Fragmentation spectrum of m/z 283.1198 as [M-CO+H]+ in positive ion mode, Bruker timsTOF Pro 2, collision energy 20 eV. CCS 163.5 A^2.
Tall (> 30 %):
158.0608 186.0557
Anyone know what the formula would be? C15H19ClN2O3
Structure, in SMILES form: COC1CC(C(N)=O)N(C(=O)c2cc(C)c(Cl)cc2C)C1
